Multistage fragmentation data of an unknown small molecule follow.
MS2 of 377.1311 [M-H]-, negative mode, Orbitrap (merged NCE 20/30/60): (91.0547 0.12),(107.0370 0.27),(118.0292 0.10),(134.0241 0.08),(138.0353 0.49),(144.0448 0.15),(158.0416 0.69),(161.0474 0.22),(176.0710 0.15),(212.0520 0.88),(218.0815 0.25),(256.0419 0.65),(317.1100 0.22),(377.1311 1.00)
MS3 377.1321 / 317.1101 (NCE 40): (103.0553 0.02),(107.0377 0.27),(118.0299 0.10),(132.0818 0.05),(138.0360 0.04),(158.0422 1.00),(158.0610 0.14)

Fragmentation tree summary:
C19H19F2N2O4-, minus C2H4O2 gives C17H15F2N2O2-
State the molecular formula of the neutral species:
C19H20F2N2O4
Output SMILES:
O=C(CC(NCCc1ccccc1)C(=O)O)Nc1ccc(OC(F)F)cc1
